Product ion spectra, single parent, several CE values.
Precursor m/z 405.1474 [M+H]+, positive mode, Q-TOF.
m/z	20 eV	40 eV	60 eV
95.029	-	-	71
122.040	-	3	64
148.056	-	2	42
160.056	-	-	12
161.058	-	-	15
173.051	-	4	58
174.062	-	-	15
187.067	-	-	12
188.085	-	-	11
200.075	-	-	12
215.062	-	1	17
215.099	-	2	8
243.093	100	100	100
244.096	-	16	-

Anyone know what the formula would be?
C21H17FN6O2
Canonical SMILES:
O=C(Oc1ccc(-n2cnnn2)cc1)c1nn(-c2ccc(F)cc2)c2c1CCCC2
